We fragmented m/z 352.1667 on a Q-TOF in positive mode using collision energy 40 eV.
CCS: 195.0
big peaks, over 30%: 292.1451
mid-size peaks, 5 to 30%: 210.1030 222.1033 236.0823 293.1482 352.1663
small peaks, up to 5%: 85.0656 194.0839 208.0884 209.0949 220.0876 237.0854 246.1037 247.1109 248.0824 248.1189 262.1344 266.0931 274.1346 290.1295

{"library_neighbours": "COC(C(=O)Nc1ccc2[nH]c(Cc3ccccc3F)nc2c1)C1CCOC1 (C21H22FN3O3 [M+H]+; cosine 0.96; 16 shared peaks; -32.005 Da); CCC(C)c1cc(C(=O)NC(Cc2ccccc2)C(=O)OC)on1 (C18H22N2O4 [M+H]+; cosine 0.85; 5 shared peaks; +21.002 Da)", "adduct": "[M+H]+", "formula": "C20H21N3O3", "fragments": "292.1451 C18H18N3O+, 246.1037 C16H12N3+, 236.0823 C14H10N3O+, 222.1033 C14H12N3+, 210.1030 C13H12N3+", "groups": "amide, methoxy, benzene ring, imidazole", "smiles": "COC(C(=O)Nc1ccc2[nH]c(-c3ccccc3)nc2c1)C1CCOC1", "name": "2-methoxy-2-(oxolan-3-yl)-N-(2-phenyl-1H-1,3-benzodiazol-5-yl)acetamide"}
